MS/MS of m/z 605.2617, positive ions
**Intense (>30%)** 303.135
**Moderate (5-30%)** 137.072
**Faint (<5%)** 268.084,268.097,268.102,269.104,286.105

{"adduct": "[2M+H]+", "formula": "C16H18N2O4", "smiles": "C12(CCC1)CC(C(=O)O)(C(=O)Nc1cccc(C(N)=O)c1)C2", "instrument": "Bruker timsTOF Pro 2", "collision_energy": "20 eV", "ccs": "245.3"}
